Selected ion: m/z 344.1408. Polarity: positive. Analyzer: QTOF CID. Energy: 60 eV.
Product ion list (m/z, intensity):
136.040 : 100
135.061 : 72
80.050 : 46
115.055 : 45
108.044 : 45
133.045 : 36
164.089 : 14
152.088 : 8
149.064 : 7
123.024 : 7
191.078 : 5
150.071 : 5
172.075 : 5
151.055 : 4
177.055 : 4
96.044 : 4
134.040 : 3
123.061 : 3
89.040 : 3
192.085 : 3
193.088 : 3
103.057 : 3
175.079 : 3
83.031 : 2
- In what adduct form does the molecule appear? [M+H]+
- Monoisotopic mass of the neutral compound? 343.1332
- What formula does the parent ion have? C18H19FN3O3+
- The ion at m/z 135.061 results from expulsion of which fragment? C9H11N3O3
- Give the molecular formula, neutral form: C18H18FN3O3
- Does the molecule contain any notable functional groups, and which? amide; lactam; benzene ring; pyridine; aryl fluoride
- Annotation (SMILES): Cc1ccc(C(=O)NC2CC(=O)N(C)C2c2ccc(F)cc2)c(=O)[nH]1
- Compound: N-[2-(4-fluorophenyl)-1-methyl-5-oxopyrrolidin-3-yl]-6-methyl-2-oxo-1,2-dihydropyridine-3-carboxamide
